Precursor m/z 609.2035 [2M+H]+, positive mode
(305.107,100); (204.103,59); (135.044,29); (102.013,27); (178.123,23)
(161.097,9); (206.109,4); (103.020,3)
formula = C14H16N4O2S
fragments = 305.107 C14H17N4O2S+, 178.123 C11H16NO+, 161.097 C11H13O+, 102.013 C2H4N3S+
groups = methoxy; urea; benzene ring; pyrrolidine
smiles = COc1cccc(C2CCCN2C(=O)Nc2nncs2)c1
instrument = Bruker timsTOF Pro 2
collision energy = 40 eV
ccs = 228.4
